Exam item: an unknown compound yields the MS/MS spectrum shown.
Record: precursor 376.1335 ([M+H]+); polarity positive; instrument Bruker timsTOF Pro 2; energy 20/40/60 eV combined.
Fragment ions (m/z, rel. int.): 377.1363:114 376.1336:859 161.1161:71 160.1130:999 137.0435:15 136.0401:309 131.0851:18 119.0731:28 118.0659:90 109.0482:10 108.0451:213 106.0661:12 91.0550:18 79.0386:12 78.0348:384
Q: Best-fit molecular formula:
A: C18H21N3O4S
Q: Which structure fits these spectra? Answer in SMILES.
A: COc1cccnc1C(=O)NCc1ccc(S(=O)(=O)N2CCCC2)cc1
